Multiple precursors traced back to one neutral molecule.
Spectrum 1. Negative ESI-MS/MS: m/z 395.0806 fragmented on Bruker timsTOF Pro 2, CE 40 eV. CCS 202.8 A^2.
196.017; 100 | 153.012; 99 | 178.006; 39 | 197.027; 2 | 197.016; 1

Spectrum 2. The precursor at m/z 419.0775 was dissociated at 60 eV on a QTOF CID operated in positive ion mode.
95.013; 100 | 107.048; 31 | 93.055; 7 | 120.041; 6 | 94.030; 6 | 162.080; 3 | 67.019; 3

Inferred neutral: 396.0879 from 395.0806 as [M-H]-, 396.0883 from 419.0775 as [M+Na]+
- Formula: C21H17ClN2O4
- Can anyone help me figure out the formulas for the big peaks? from the [M-H]- precursor, 196.017 C9H7ClNO2-; 178.006 C9H5ClNO-; 153.012 C8H6ClO-
- Assigned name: 5-chloro-N-{[4-(furan-2-amido)phenyl]methyl}-2,3-dihydro-1-benzofuran-2-carboxamide
- Output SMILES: O=C(Nc1ccc(CNC(=O)C2Cc3cc(Cl)ccc3O2)cc1)c1ccco1
